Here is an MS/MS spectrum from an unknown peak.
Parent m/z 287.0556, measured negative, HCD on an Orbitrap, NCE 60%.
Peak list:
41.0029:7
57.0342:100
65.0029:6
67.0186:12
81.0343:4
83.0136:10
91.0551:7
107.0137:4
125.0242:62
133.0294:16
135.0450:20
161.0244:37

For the [M-H]- case the neutral comes to 287.0556 + 1.0073 = 288.0629 Da.
My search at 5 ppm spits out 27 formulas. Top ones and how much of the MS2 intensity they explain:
C13H14F2O3S -1.0 ppm, 100%
C10H13ClN4O4 +1.2 ppm, 100%
C15H12O6 -1.8 ppm, 100%
Parsimony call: C15H12O6 (-1.8 ppm, RDBE 10) beats C13H14F2O3S, which covers the fragments equally but needs more heteroatom kinds.
Identify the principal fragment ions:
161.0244 C9H5O3-, loss of C6H6O3
135.0450 C8H7O2-, loss of C7H4O4
133.0294 C8H5O2-, loss of C7H6O4
125.0242 C6H5O3-, loss of C9H6O3
107.0137 C6H3O2-, loss of C9H8O4
91.0551 C7H7-, loss of C8H4O6
81.0343 C5H5O-, loss of C10H6O5
57.0342 C3H5O-, loss of C12H6O5
41.0029 C2HO-, loss of C13H10O5
Observed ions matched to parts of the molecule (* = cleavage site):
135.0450 *CC(*)c1c(O)cccc1O
125.0242 *Oc1cc(O)cc(O)c1*
107.0137 *c1c(O)cccc1O
Any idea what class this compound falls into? Flavonoids / Flavans
Taken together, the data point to 4H-1-Benzopyran-4-one, 2-(2,6-dihydroxyphenyl)-2,3-dihydro-5,7-dihydroxy-, (2S)- (C15H12O6; c1c(O)cc(O)c2c1OC(c1c(O)cccc1O)CC2=O).
